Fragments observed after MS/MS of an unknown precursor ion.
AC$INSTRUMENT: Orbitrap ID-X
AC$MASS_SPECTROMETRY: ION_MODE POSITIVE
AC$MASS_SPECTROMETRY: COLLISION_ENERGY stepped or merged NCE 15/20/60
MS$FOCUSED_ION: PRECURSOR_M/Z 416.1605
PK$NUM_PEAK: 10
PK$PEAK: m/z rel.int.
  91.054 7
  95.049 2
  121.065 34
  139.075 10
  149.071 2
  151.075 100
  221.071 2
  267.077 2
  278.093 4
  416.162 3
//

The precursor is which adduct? [M+H]+. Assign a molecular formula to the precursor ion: C24H22N3O4+. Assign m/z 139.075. C8H11O2+. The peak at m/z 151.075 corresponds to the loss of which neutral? C15H11N3O2. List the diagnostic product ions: 121.065 = methoxybenzyl; 91.054 = benzyl/tropylium. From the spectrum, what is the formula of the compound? C24H21N3O4. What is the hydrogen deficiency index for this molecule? 16. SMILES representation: COc1ccc(CNC(=O)c2nn(-c3ccccc3)c3ccccc3c2=O)c(OC)c1.
